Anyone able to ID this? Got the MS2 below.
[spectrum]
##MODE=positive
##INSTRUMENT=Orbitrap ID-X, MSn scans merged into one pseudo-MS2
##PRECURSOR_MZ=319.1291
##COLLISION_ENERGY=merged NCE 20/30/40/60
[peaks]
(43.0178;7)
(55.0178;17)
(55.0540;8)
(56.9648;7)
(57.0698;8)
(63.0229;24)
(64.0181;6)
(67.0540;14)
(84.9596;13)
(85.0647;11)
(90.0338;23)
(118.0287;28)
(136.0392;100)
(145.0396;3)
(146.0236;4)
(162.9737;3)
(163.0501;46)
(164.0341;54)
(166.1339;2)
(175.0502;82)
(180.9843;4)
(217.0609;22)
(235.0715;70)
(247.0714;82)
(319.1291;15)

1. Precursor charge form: [M+H]+
2. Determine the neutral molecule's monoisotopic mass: 318.1216
3. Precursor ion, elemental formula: C16H19N2O5+
4. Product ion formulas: 247.0714 C12H11N2O4+; 175.0502 C9H7N2O2+; 136.0392 C7H6NO2+
5. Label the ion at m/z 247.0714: C12H11N2O4+
6. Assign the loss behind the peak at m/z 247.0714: C4H8O
7. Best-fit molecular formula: C16H18N2O5
8. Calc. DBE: 9
9. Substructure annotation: carboxylic acid; amide; pyridine; furan
10. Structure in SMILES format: O=C(O)CCN(C(=O)c1nccc2occc12)C1CCOCC1
